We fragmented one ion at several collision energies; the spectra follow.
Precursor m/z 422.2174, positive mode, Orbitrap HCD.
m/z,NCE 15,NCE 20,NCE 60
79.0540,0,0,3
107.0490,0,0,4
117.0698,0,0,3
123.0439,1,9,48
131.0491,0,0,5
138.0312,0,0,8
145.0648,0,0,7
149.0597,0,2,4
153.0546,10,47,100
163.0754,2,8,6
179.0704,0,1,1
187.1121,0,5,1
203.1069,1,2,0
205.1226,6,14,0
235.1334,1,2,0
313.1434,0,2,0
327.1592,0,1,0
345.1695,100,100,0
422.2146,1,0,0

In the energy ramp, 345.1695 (C20H25O5+) starts as the base peak and 153.0546 (C8H9O3+) ends as it.
Question: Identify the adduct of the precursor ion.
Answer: [M+NH4]+
Question: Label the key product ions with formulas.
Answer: 345.1695 C20H25O5+, 205.1226 C13H17O2+, 153.0546 C8H9O3+, 123.0439 C7H7O2+
Question: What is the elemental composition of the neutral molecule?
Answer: C22H28O7
Question: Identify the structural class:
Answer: Linear diarylheptanoids
Question: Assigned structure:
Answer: O(C(C)=O)C(CCCCc1ccc(O)c(O)c1)CCc1cc(O)c(O)c(OC)c1
